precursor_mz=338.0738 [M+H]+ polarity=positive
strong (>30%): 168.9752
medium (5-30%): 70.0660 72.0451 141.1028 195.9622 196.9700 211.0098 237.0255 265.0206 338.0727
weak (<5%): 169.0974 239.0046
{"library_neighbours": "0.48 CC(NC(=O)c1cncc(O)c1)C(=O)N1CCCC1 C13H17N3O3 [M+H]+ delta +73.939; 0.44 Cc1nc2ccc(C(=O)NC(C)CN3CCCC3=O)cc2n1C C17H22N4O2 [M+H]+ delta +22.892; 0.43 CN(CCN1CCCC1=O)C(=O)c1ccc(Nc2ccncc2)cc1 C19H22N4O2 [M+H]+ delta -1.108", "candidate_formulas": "C20H13ClFNO (-1.3 ppm), C12H15Cl2F2N5 (-2.2 ppm), C11H16ClN3O7 (-3.4 ppm), C15H16ClN3O2S (+4.0 ppm); 96 CHNOPSFCl formulas within 10 ppm", "formula": "C15H16ClN3O2S", "precursor_ion": "C15H17ClN3O2S+", "fragments": "265.0206 C12H10ClN2OS+, 237.0255 C11H10ClN2S+, 196.9700 C8H4ClNOS+, 141.1028 C7H13N2O+, 72.0451 C3H6NO+", "smiles": "CN(C)C(=O)C1CCCN1C(=O)c1cc2c(Cl)cncc2s1", "instrument": "Bruker timsTOF Pro 2", "collision_energy": "40 eV", "ccs": "181.8"}
